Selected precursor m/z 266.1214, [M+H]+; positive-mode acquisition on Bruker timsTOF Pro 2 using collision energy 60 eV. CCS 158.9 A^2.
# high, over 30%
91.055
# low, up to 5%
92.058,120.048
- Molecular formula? C14H19NO2S
- Which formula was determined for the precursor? C14H20NO2S+
- Interpreted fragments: 91.055 C7H7+
- Motif-indicating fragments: 91.055 = benzyl/tropylium
- Assigned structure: c1ccccc1C(CC)C(=O)N1CCS(=O)CC1
- Structure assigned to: 4-(2-phenylbutanoyl)-1lambda4-thiomorpholin-1-one
